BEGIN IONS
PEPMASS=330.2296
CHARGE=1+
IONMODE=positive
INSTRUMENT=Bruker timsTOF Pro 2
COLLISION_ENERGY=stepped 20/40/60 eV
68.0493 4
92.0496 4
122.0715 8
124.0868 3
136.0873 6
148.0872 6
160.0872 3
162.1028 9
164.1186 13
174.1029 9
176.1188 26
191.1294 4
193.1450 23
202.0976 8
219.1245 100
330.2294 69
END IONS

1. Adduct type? [M+H]+
2. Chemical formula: C18H27N5O
3. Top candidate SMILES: O=C(NCC1CC=CCC1)N1CCCC(c2n[nH]c(C3CC3)n2)C1
